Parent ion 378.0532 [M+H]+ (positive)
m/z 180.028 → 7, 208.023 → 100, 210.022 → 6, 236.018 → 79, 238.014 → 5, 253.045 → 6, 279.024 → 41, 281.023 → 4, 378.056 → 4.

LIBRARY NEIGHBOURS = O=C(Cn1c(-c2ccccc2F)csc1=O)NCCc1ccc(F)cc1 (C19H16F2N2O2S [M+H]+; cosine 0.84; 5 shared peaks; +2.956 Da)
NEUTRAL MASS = 377.0457
FORMULA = C14H11F4N3O3S
SMILES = c1(=O)scc(-c2ccccc2F)n1CC(=O)NC(=O)NCC(F)(F)F
INSTRUMENT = Bruker timsTOF Pro 2
COLLISION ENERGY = 20 eV
CCS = 175.6
